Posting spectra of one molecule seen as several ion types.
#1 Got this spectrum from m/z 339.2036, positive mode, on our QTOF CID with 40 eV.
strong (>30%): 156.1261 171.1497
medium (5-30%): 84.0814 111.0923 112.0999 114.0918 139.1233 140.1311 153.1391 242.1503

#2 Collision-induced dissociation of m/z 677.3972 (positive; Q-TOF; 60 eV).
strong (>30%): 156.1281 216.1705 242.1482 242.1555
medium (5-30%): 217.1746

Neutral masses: 338.1963 from 339.2036 as [M+H]+, 338.1950 from 677.3972 as [2M+H]+.
formula: C16H26N4O4
fragments: from the [M+H]+ precursor, 242.1503 C11H20N3O3+, 171.1497 C9H19N2O+, 156.1261 C8H16N2O+, 114.0918 C6H12NO+, 112.0999 C6H12N2+
smiles: C(C(C)O)N1CCN(CC(=O)NC(=O)NCc2ccco2)C(C)C1
